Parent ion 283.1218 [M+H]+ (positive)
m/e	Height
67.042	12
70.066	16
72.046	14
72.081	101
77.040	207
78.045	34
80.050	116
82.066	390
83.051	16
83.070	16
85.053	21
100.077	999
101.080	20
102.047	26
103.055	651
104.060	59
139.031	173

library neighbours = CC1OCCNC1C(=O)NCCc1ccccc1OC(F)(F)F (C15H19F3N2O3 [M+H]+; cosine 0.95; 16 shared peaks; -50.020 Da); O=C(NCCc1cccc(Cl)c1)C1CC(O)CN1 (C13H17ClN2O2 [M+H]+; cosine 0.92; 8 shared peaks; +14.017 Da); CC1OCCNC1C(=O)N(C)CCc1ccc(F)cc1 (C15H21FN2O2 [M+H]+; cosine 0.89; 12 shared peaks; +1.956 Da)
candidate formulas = C12H18N4O2S (-1.9 ppm), C12H15F5N2 (-3.6 ppm), C14H19ClN2O2 (+3.6 ppm), C7H16ClFN8O (+9.1 ppm); 26 CHNOPSFCl formulas within 10 ppm
formula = C14H19ClN2O2
diagnostic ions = 77.040 = phenyl
smiles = CC1OCCNC1C(=O)NCCc1ccccc1Cl
instrument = Bruker timsTOF Pro 2
collision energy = 60 eV
ccs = 160.1
